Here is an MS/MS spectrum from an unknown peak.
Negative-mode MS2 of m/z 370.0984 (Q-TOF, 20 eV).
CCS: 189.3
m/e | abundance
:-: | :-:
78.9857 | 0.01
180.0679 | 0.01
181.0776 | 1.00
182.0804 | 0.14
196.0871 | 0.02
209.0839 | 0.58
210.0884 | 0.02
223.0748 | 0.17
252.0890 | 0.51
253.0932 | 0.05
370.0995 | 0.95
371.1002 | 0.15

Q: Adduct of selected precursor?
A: [M-H]-
Q: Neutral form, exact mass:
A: 371.1052
Q: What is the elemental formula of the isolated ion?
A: C17H16N5O3S-
Q: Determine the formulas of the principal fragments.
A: 252.0890 C13H10N5O-, 209.0839 C12H9N4-
Q: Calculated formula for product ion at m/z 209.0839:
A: C12H9N4-
Q: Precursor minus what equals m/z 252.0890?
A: C4H6O2S
Q: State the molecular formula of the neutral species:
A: C17H17N5O3S
Q: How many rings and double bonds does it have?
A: 12
Q: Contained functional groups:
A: amide, benzene ring, pyridine
Q: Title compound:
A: N-(1,1-dioxo-1lambda6-thiolan-3-yl)-5-methyl-1-(quinolin-5-yl)-1H-1,2,3-triazole-4-carboxamide
Q: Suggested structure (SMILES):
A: Cc1c(C(=O)NC2CCS(=O)(=O)C2)nnn1-c1cccc2ncccc12
